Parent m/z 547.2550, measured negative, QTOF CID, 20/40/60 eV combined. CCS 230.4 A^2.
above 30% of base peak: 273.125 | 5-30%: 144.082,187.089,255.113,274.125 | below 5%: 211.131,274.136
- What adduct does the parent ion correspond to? [2M-H]-
- What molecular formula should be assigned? C15H18N2O3
- Determine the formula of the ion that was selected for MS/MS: C30H35N4O6-
- Identify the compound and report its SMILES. Cc1ccc2[nH]c(C(=O)NCCCC(=O)O)cc2c1C
